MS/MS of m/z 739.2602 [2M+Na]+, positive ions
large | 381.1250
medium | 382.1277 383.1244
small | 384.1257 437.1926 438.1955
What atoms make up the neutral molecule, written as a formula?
C19H22N2O3S
Calculated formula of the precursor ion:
C38H44N4NaO6S2+
Instrument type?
Bruker timsTOF Pro 2
Energy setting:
20 eV
CCS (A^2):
258.6
